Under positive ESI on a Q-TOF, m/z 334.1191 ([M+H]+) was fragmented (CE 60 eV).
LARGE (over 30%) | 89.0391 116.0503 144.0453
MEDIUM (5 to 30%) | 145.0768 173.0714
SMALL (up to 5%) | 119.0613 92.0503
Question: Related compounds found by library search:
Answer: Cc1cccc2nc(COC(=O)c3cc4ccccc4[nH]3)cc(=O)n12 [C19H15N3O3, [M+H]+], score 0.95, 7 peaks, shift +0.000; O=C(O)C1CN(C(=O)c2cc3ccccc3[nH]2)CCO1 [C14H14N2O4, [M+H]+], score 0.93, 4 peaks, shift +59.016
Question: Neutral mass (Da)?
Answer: 333.1113
Question: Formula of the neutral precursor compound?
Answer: C19H15N3O3
Question: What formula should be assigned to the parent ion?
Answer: C19H16N3O3+
Question: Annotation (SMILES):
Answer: c1c(COC(=O)c2cc3ccccc3[nH]2)nc2c(C)cccn2c1=O
Question: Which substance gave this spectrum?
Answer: {9-methyl-4-oxo-4H-pyrido[1,2-a]pyrimidin-2-yl}methyl 1H-indole-2-carboxylate
